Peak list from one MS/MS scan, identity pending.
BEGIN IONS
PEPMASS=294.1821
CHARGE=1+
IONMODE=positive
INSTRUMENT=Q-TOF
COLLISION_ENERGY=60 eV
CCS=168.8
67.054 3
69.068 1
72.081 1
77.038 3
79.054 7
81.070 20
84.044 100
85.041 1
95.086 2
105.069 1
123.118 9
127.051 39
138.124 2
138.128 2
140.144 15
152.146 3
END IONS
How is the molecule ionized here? [M+H]+
Precursor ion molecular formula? C15H24N3O3+
Which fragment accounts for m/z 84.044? C4H6NO+
Which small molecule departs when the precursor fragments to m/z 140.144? C6H6N2O3
Deduce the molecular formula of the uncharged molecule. C15H23N3O3
Tentative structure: CC1(C)CN(C(=O)CN2CCC(=O)NC2=O)C2CCCC21
Structure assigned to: rac-1-{2-[(3aR,6aR)-3,3-dimethyl-octahydrocyclopenta[b]pyrrol-1-yl]-2-oxoethyl}-1,3-diazinane-2,4-dione
